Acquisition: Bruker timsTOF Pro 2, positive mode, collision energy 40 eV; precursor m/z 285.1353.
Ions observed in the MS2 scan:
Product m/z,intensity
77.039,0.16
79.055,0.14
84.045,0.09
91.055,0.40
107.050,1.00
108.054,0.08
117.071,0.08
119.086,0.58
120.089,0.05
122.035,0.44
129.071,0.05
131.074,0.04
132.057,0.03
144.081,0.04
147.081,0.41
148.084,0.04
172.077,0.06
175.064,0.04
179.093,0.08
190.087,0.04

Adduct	[M+H]+
Precursor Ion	C15H17N4O2+
Formula	C15H16N4O2
Groups	urea, benzene ring
Smiles	CC1COc2ccccc2CN1C(=O)Nc1cccnn1
